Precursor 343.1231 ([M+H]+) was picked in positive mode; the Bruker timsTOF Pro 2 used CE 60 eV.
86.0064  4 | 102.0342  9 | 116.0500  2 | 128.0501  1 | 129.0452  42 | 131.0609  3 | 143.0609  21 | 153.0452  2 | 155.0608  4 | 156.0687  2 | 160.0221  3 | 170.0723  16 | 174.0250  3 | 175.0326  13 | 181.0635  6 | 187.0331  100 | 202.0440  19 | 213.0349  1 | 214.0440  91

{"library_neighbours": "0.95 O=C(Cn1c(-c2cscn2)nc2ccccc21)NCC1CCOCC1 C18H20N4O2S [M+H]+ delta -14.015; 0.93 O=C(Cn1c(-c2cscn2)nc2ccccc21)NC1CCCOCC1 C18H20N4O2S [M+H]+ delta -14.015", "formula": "C17H18N4O2S", "rdbe": "11", "smiles": "c12ccccc1nc(-c1cscn1)n2CC(=O)NCC1(CO)CC1"}
